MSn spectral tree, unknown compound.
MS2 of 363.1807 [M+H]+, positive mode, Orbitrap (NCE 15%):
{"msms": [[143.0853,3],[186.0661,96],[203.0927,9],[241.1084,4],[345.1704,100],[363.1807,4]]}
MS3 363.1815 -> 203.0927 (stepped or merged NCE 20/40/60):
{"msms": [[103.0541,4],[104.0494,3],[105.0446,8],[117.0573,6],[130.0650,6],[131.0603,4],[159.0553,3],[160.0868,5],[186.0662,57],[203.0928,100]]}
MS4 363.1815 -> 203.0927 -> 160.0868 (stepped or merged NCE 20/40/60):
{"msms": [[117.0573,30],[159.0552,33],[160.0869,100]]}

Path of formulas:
C21H23N4O2+ -(C11H12O)-> C10H11N4O+ -(CHNO)-> C9H10N3+
{"formula": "C21H22N4O2", "smiles": "Cn1cc(C(=O)NCC2(C(O)c3ccccc3)CC2)c(-c2cccnc2)n1"}
